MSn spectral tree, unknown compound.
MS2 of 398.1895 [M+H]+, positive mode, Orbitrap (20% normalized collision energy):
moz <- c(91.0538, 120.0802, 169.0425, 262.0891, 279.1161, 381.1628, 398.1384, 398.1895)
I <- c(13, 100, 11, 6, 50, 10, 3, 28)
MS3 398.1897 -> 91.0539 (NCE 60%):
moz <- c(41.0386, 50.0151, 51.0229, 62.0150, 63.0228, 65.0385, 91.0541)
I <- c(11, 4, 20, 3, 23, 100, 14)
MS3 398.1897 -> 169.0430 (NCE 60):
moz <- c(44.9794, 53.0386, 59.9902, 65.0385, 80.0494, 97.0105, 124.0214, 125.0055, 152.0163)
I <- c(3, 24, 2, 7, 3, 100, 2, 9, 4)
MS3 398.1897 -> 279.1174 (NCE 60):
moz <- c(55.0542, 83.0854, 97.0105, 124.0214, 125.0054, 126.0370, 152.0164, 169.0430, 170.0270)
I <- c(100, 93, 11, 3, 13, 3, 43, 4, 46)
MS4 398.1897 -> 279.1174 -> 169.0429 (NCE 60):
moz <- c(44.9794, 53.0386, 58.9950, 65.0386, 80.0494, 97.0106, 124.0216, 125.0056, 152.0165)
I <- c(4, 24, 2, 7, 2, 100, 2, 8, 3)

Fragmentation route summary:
C22H28N3O2S+ -(C15H21N3O2S)-> C7H7+
C22H28N3O2S+ -(C15H19NO)-> C7H9N2OS+
Deduce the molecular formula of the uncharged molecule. C22H27N3O2S
Propose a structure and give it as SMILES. NC(=O)c1c(NC(=O)C2CCCCC2)sc2c1CCN(Cc1ccccc1)C2
